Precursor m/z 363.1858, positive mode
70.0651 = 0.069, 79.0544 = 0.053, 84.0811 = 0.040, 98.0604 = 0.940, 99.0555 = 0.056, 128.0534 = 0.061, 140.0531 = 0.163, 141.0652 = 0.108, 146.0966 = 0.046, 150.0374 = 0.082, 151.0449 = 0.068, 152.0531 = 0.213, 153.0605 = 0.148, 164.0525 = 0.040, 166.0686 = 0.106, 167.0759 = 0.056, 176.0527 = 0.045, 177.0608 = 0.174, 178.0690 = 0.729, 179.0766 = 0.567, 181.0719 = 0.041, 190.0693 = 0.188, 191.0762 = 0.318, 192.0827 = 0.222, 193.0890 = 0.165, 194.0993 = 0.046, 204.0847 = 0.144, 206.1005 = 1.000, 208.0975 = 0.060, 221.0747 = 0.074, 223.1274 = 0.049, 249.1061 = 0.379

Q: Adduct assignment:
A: [M+H]+
Q: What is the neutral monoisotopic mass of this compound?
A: 362.1776
Q: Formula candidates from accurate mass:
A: C19H32Cl2O2 (+1.6 ppm), C18H26N4O2S (+2.4 ppm), C10H22F4N8O2 (-4.6 ppm), C11H26F3N6O2P (-6.0 ppm); 59 CHNOPSFCl formulas within 10 ppm
Q: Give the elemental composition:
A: C18H26N4O2S
Q: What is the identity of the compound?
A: N-(1-methyl-5-oxopyrrolidin-3-yl)-4-(4,5,6,7-tetrahydro-1,3-benzothiazol-2-yl)piperidine-1-carboxamide
Q: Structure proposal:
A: CN1CC(NC(=O)N2CCC(c3nc4c(s3)CCCC4)CC2)CC1=O
Q: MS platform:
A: Bruker timsTOF Pro 2
Q: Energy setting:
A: 60 eV
Q: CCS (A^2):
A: 182.2
